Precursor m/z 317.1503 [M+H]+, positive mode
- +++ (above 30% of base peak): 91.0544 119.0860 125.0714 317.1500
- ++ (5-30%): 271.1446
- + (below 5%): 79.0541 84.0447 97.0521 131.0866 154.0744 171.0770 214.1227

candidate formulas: C17H20N2O4 (+2.3 ppm), C15H25FN2S2 (-4.1 ppm), C12H26F2N2OS2 (-7.7 ppm), C10H25N2O7P (+9.8 ppm); 47 CHNOPSFCl formulas within 10 ppm
formula: C17H20N2O4
fragments: 271.1446 C16H19N2O2+; 125.0714 C6H9N2O+; 119.0860 C9H11+
neutral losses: CH2O2 (formic acid (or H2O + CO)) to 271.1446
groups: ester; benzene ring; pyrimidine
smiles: c1(=O)cc(COC(=O)C(C)(C)c2ccccc2)n(C)c(=O)n1C
instrument: Bruker timsTOF Pro 2
collision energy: 20/40/60 eV combined
ccs: 168.6
